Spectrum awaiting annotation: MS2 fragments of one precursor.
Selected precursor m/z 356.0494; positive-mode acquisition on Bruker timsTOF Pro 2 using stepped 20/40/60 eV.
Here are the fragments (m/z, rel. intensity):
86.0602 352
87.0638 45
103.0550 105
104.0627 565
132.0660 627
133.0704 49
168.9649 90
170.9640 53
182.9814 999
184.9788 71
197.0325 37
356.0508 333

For [M+H]+ the neutral molecule weighs 356.0494 - 1.0073 = 355.0421.
Elemental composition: C15H18BrNO4, +0.6 ppm, RDBE 7.
Interpreting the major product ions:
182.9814 C8H8Br+, loss of C7H11NO4
168.9649 C7H6Br+, loss of C8H13NO4
132.0660 C5H10NO3+, loss of C10H9BrO
104.0627 C8H8+, loss of C7H11BrNO4
103.0550 C8H7+, loss of C7H12BrNO4
86.0602 C4H8NO+, loss of C11H11BrO3
Substructure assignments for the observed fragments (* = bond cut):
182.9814 *C(C)c1ccccc1Br
168.9649 *C(*)c1ccccc1Br
132.0660 *N1CCOC(C(=O)O)C1
104.0627 *c1ccccc1C(*)C
Confirmed: CC(CC(=O)N1CCOC(C(=O)O)C1)c1ccccc1Br (C15H18BrNO4).
